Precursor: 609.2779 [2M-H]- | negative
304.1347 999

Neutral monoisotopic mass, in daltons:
305.1427
Which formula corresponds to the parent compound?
C17H20FNO3
Instrument:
Bruker timsTOF Pro 2
Which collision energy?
20 eV
Collision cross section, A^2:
238.7
